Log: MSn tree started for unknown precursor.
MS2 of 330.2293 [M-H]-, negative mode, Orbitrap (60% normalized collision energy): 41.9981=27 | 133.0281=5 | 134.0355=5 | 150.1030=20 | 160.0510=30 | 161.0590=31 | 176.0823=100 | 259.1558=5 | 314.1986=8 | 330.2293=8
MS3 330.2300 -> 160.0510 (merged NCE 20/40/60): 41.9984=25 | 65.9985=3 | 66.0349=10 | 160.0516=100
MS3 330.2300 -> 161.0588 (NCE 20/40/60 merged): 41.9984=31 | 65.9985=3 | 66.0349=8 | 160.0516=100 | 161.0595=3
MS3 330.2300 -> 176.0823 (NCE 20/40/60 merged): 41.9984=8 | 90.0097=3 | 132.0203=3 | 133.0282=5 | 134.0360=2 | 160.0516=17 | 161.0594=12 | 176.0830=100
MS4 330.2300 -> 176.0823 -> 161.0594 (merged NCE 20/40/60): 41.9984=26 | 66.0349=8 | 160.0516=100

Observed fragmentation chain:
C18H28N5O- -(C10H22N2)-> C8H6N3O-
C18H28N5O- -(C10H21N2)-> C8H7N3O-
C18H28N5O- -(C9H18N2)-> C9H10N3O- -(CH3)-> C8H7N3O-
Provide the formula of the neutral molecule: C18H29N5O
Which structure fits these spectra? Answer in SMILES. c1(C(C)(C)C)ncc(NC(=O)N2CCCC(N3CCCC3)C2)cn1
